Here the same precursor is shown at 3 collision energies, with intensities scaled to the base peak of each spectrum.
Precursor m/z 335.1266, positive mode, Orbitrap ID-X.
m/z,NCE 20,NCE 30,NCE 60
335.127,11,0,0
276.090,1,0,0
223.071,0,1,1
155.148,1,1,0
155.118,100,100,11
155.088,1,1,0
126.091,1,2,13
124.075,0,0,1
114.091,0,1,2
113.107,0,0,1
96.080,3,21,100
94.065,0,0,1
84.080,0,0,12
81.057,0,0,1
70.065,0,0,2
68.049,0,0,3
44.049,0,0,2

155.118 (C8H15N2O+) is most intense at low collision energy but is overtaken by 96.080 (C6H10N+) at high collision energy.
ADDUCT: [M+H]+
FRAGMENTS: 155.118 C8H15N2O+, 126.091 C7H12NO+, 96.080 C6H10N+, 84.080 C5H10N+
FORMULA: C16H19ClN4O2
SMILES: CC(=O)NC1CCCN(Cc2nc(-c3ccc(Cl)cc3)no2)C1
